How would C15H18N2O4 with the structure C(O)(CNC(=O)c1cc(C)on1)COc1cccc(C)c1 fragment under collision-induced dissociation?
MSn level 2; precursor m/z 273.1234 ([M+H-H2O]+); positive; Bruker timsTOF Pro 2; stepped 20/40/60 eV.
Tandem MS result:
121.0665 (52, C8H9O+), 131.0490 (100, C9H7O+), 226.0658 (8)
